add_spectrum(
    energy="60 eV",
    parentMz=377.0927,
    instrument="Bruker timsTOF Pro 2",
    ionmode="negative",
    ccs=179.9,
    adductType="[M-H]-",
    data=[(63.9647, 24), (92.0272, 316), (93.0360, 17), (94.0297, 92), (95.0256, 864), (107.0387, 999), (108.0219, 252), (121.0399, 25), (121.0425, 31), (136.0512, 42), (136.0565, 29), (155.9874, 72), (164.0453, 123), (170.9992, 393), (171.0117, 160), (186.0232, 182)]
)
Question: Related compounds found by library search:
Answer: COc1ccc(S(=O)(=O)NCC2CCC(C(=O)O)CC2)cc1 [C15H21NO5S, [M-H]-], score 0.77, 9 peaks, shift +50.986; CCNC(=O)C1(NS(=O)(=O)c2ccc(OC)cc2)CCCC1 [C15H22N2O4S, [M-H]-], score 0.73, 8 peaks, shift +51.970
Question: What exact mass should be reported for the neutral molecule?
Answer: 378.0998
Question: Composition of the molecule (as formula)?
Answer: C16H18N4O5S
Question: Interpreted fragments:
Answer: 186.0232 C7H8NO3S-; 171.0117 C7H7O3S-; 164.0453 C7H6N3O2-; 108.0219 C4H2N3O-; 95.0256 C4H3N2O-
Question: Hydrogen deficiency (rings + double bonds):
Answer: 10
Question: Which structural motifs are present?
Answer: amide; methoxy; sulfonamide; benzene ring; piperazine
Question: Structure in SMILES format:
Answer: COc1ccc(S(=O)(=O)N2CCN(C(=O)c3ccc(=O)[nH]n3)CC2)cc1
